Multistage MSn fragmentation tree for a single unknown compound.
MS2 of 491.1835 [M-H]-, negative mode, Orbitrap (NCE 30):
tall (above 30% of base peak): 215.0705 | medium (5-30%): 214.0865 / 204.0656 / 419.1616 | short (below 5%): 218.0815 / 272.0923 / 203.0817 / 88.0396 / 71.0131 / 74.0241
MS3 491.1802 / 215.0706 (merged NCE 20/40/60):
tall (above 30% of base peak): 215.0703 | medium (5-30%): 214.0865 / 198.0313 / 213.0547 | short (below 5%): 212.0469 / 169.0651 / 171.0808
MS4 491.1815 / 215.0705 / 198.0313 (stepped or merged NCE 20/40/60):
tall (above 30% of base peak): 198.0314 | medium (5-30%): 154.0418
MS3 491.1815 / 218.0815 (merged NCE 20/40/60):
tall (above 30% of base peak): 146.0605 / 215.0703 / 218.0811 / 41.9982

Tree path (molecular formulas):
C27H27N2O7-, minus C14H16N2O4 gives C13H11O3-, minus CH5 gives C12H6O3-
C27H27N2O7-, minus C15H15NO4 gives C12H12NO3-
Question: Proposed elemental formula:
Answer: C27H28N2O7
Question: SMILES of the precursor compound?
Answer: Cc1c(OCC(=O)NC(Cc2ccccc2)C(=O)NCCC(=O)O)ccc2c3c(c(=O)oc12)CCC3
Question: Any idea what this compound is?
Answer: EiM07-17364
